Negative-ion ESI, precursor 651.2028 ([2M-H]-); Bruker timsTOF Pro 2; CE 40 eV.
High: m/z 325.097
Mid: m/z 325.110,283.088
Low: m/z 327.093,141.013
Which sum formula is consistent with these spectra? C13H18N4O4S
Which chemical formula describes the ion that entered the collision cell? C26H35N8O8S2-
Best-matching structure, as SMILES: CC(=O)Nc1nc(C(=O)NCC2(C(N)=O)CCOCC2)cs1
Name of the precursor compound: N-[(4-carbamoyloxan-4-yl)methyl]-2-acetamido-1,3-thiazole-4-carboxamide
